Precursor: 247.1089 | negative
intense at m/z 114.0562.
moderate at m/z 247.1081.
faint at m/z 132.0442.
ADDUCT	[M-H]-
FORMULA	C13H16N2O3
FRAGMENTS	114.0562 C5H8NO2-
GROUPS	carboxylic acid, amide, pyridine, pyrrolidine
SMILES	O=C(O)C1CCCN1C(=O)CCc1ccncc1
INSTRUMENT	Bruker timsTOF Pro 2
COLLISION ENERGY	stepped 20/40/60 eV
CCS	158.4
